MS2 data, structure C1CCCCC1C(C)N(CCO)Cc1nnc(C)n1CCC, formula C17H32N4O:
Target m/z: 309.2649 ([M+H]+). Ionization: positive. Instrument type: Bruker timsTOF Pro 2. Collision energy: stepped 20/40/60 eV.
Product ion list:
69.0705:7 74.0606:12 84.0562:5 102.0918:4 111.1173:7 126.1030:19 184.1701:100 309.2655:5
Ion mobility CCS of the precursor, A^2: 178.5
